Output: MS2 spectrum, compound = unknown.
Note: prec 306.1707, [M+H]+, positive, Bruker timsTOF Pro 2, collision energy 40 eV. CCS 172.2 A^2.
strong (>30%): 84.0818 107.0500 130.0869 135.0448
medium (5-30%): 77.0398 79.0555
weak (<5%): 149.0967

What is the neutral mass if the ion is [M+H]+? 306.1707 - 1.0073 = 305.1634 Da.
18 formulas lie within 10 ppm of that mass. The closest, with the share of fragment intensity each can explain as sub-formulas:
C17H23NO4 +2.3 ppm, 93%
C11H24N5O3P +5.7 ppm, 86%
C10H20FN7O3 +7.4 ppm, 86%
C12H21F2N5O2 -9.5 ppm, 86%
With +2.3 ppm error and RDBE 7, C17H23NO4 fits the fragments better than the alternatives.
Fragment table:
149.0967 C10H13O+, loss of C7H11NO3
135.0448 C8H7O2+, loss of C9H17NO2
130.0869 C6H12NO2+, loss of C11H12O2
107.0500 C7H7O+, loss of C10H17NO3
84.0818 C5H10N+, loss of C12H14O4; tetrahydropyridinium (piperidine type)
79.0555 C6H7+, loss of C11H17NO4
77.0398 C6H5+, loss of C11H19NO4; phenyl
Here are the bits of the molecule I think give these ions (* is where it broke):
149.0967 *Cc1ccccc1OC(C)C
135.0448 *Oc1ccccc1CC(*)=O
130.0869 *N1CCCCC1C(=O)O
107.0500 *Cc1ccccc1O*
Top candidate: 1-{2-[2-(propan-2-yloxy)phenyl]acetyl}piperidine-2-carboxylic acid, C17H23NO4, SMILES c1(OC(C)C)ccccc1CC(=O)N1CCCCC1C(=O)O
